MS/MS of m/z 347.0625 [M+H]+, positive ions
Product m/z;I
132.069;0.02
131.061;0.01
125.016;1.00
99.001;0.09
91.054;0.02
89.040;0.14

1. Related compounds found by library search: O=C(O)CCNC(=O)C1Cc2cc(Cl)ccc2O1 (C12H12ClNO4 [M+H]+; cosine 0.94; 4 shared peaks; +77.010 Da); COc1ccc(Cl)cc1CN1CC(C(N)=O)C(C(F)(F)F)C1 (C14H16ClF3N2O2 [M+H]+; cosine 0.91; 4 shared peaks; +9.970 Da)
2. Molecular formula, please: C17H15ClN2O2S
3. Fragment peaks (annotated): 125.016 C7H6Cl+, 99.001 C3H3N2S+, 89.040 C7H5+
4. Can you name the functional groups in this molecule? benzene ring, aryl chloride
5. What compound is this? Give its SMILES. Cc1cccc(-c2noc(CS(=O)Cc3ccccc3Cl)n2)c1
6. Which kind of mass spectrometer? Bruker timsTOF Pro 2
7. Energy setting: 60 eV
8. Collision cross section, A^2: 170.5
